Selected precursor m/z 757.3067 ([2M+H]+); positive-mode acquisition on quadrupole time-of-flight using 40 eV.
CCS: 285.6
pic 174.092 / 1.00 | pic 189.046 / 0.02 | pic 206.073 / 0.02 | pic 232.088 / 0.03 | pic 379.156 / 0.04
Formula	C21H19FN4O2
Precursor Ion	C42H39F2N8O4+
Smiles	CC(NC(=O)c1ccn(-c2cccc(F)c2)n1)c1ccc2c(c1)CCC(=O)N2
